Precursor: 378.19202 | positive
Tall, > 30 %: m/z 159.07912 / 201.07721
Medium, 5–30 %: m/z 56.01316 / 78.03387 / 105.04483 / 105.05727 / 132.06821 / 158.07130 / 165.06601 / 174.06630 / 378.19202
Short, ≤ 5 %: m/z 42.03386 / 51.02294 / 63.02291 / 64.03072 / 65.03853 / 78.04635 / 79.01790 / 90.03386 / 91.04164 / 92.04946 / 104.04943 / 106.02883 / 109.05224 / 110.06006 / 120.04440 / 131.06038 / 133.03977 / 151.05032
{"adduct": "[M+H]+", "formula": "C21H23N5O2", "fragments": "201.07721 C10H9N4O+, 174.06630 C9H8N3O+, 159.07912 C9H9N3+, 132.06821 C8H8N2+, 105.05727 C7H7N+, 105.04483 C6H5N2+, 78.03387 C5H4N+, 56.01316 C2H2NO+", "smiles": "C1C(c2ccccc2)OC(C)CN1C(=O)NCc1ccc(-n2ccnc2)nc1", "instrument": "Orbitrap ID-X, MSn scans merged into one pseudo-MS2", "collision_energy": "merged NCE 20/40/45/60"}
